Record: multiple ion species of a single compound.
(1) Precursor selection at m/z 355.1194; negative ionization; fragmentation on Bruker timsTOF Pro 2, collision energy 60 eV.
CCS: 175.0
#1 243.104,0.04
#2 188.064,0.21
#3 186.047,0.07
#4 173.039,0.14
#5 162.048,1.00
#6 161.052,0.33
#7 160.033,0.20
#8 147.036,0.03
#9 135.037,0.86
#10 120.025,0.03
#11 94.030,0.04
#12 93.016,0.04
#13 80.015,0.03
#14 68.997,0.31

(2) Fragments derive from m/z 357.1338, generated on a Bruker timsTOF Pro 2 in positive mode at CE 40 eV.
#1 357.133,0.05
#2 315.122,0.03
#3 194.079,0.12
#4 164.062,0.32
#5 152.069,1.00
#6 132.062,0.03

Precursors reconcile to 356.1267 from 355.1194 as [M-H]-; 356.1265 from 357.1338 as [M+H]+.
Best-fit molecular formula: C16H16F4N4O. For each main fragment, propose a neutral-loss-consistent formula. from the [M+H]+ precursor, 315.122 C14H15F4N4+; 194.079 C8H11F3NO+; 164.062 C8H7FN3+; 152.069 C6H9F3N+; 132.062 C6H8F2N+. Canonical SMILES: C1CC(Nc2ncnc3ccc(F)cc23)CN(C(C)=O)C1C(F)(F)F.
